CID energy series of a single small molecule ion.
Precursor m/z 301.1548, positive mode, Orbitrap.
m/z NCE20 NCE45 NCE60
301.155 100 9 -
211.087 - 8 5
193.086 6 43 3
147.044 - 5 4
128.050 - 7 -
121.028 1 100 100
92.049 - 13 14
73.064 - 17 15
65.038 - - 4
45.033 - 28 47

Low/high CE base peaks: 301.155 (C17H21N2O3+) / 121.028 (C7H5O2+).
What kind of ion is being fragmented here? [M+H]+
Fragment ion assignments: 193.086 C11H13O3+; 121.028 C7H5O2+; 92.049 C6H6N+; 73.064 C4H9O+; 45.033 C2H5O+
Chemical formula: C17H20N2O3
Structure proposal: CCOCCOc1ccc(C(=O)NCc2cccnc2)cc1
